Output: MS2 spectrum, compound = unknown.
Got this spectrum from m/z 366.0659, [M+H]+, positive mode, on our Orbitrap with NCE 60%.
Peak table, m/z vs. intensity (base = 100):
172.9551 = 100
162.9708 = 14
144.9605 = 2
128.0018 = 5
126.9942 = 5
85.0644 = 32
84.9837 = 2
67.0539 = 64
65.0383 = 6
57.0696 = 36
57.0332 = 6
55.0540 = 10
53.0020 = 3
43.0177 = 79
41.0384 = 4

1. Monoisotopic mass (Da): 365.0585
2. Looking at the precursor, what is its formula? C18H18Cl2NO3+
3. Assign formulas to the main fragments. 172.9551 C7H3Cl2O+; 67.0539 C5H7+; 43.0177 C2H3O+
4. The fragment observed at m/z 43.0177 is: C2H3O+
5. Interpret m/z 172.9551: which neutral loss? C11H15NO2
6. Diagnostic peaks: 57.0696 = butyl cation
7. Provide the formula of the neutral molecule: C18H17Cl2NO3
8. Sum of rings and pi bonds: 10
9. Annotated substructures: amide; benzene ring; aryl chloride
10. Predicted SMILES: C(=O)(Nc1ccccc1OCC1CCCO1)c1cc(Cl)cc(Cl)c1
